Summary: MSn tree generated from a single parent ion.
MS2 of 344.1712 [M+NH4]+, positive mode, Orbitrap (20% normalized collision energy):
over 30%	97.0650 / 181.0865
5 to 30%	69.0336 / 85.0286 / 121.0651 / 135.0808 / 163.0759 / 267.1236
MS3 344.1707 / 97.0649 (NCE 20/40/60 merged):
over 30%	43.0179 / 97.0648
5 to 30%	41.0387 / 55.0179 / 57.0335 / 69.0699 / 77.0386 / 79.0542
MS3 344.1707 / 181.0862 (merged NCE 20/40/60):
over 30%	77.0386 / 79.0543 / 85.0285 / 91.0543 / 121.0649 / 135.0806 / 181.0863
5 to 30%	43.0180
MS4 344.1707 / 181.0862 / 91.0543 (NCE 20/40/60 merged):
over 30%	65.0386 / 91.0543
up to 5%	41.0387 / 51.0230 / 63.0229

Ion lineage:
C16H26NO7+, minus C6H13NO4 gives C10H13O3+
What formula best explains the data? C16H22O7. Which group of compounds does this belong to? Tricarboxylic acids and derivatives. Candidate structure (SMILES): C1(=O)CCC(OC(C)=O)C(O)C=CC(OC(=O)C=CC)C(C)O1.
